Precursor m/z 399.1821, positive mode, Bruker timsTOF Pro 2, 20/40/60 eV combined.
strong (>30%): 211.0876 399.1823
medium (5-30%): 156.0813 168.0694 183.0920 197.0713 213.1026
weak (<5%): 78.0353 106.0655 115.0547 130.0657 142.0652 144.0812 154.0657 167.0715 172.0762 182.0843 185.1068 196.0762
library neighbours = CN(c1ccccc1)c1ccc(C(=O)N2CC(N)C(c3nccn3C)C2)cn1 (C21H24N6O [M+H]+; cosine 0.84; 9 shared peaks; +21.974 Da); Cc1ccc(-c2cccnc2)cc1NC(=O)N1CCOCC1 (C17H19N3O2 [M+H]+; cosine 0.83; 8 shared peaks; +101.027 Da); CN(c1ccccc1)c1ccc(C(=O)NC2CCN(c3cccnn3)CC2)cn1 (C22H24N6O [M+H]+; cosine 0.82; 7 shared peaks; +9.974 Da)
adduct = [M+H]+
candidate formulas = C18H28Cl2N6 (-1.1 ppm), C24H22N4O2 (+1.4 ppm), C17H27FN6S2 (+6.4 ppm), C13H28ClFN8OS (-7.8 ppm); 103 CHNOPSFCl formulas within 10 ppm
formula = C24H22N4O2
fragments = 213.1026 C13H13N2O+, 211.0876 C13H11N2O+, 197.0713 C12H9N2O+, 183.0920 C12H11N2+, 168.0694 C11H8N2+
smiles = CN(c1ccccc1)c1ccc(C(=O)N2CCC3(C2)C(=O)Nc2ccccc23)cn1
